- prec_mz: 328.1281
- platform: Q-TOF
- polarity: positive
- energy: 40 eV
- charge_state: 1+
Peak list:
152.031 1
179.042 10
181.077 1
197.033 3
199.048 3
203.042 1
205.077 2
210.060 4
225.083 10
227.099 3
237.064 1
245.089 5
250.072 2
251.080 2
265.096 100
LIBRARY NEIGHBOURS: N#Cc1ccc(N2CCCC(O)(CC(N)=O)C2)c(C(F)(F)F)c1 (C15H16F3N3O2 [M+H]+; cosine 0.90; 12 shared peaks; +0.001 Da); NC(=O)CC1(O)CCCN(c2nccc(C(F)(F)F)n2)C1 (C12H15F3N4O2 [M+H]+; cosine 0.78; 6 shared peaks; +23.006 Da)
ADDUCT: [M+H]+
FORMULA: C15H16F3N3O2
SMILES: N#Cc1cc(N2CCCC(O)(CC(N)=O)C2)ccc1C(F)(F)F
NAME: 2-{1-[3-cyano-4-(trifluoromethyl)phenyl]-3-hydroxypiperidin-3-yl}acetamide
